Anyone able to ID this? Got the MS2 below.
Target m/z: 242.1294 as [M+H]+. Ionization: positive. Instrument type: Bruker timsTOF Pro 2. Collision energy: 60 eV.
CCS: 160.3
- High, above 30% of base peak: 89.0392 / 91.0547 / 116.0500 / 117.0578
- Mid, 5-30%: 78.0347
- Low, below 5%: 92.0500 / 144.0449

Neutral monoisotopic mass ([M+H]+): 242.1294 - 1.0073 = 241.1221 Da
Elemental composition C14H15N3O (+2.5 ppm, RDBE 9), picked from 11 formulas within 10 ppm.
Peak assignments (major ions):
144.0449 C9H6NO+, loss of C5H10N2
117.0578 C8H7N+, loss of C6H9N2O
116.0500 C8H6N+, loss of C6H10N2O
78.0347 C5H4N+, loss of C9H12N2O
Formula C14H15N3O - structure C(C#N)C(CC)NC(=O)c1cc2ccccn2c1.
Note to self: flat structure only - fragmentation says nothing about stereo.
